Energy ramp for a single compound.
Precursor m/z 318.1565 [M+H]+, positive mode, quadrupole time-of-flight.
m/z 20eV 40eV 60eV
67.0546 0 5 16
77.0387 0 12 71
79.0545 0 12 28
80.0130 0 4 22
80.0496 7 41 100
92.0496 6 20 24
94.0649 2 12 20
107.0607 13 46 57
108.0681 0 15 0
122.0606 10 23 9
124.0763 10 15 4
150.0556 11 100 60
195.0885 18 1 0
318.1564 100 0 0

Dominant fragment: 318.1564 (C15H20N5O3+) at low energy, 80.0496 (C5H6N+) at high energy.
Q: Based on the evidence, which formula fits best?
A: C15H19N5O3
Q: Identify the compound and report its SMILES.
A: COC1CN(C(=O)c2noc3c2CCCC3)CC1c1c[nH]nn1
Q: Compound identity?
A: 3-[(3S,4S)-3-methoxy-4-(1H-1,2,3-triazol-4-yl)pyrrolidine-1-carbonyl]-4,5,6,7-tetrahydro-1,2-benzoxazole
